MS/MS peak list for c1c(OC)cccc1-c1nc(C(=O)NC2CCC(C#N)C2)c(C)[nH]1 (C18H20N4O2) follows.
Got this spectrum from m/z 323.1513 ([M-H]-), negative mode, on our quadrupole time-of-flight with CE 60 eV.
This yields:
large: 144.070 [C9H8N2-] / 172.065 [C10H8N2O-] / 118.030 [C7H4NO-]. medium: 143.062 [C9H7N2-] / 90.035 [C6H4N-]. small: 171.056 [C10H7N2O-] / 145.052.
Ion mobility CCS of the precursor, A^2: 189.7
